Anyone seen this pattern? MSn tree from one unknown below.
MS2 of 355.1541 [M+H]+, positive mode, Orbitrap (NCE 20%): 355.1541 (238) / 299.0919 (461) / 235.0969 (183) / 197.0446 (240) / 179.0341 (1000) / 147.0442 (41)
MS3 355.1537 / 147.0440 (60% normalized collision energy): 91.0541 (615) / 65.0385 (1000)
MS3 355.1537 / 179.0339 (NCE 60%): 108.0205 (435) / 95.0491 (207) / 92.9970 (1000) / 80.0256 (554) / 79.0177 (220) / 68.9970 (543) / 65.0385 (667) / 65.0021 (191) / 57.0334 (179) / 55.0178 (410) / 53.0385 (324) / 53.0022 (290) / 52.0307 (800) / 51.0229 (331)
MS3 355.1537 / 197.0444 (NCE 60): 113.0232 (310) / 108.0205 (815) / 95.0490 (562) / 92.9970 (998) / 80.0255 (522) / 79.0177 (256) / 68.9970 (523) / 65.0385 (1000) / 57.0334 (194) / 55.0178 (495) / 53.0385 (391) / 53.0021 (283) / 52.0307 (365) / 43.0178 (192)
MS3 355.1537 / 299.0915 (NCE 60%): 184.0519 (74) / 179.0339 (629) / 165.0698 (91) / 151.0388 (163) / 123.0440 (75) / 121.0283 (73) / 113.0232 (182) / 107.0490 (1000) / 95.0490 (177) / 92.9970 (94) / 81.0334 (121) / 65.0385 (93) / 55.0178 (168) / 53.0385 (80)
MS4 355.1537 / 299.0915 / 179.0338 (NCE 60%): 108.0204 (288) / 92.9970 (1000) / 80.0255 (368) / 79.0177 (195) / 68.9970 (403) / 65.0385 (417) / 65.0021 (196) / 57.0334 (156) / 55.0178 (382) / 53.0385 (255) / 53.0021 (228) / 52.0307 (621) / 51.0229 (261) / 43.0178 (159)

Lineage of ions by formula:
C21H23O5+, minus C12H16O3 gives C9H7O2+
C21H23O5+, minus C12H16O gives C9H7O4+
C21H23O5+, minus C4H8 gives C17H15O5+, minus C8H8O gives C9H7O4+
Question: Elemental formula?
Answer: C21H22O5
Question: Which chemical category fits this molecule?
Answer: Flavans
Question: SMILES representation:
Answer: COc1cc(O)c(CC=C(C)C)c2c1C(=O)CC(c1ccc(O)cc1)O2
Question: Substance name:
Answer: Isoxanthohumol(Sophora)
